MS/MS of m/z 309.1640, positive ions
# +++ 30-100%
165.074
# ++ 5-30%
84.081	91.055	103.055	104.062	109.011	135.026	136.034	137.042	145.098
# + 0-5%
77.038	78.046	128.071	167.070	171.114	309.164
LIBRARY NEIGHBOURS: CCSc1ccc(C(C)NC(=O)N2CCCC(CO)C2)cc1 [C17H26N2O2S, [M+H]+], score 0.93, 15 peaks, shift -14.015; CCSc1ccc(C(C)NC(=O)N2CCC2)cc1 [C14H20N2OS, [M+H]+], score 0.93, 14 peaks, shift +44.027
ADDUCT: [M+H]+
FORMULA: C16H24N2O2S
FRAGMENTS: 165.074 C10H13S+; 137.042 C8H9S+; 135.026 C8H7S+
DIAGNOSTIC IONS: 91.055 = benzyl/tropylium; 84.081 = tetrahydropyridinium (piperidine type)
RDBE: 6
GROUPS: alcohol; urea; thioether; benzene ring; piperidine
SMILES: CCSc1ccc(C(C)NC(=O)N2CCCC(O)C2)cc1
INSTRUMENT: Bruker timsTOF Pro 2
COLLISION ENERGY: stepped 20/40/60 eV
CCS: 177.4
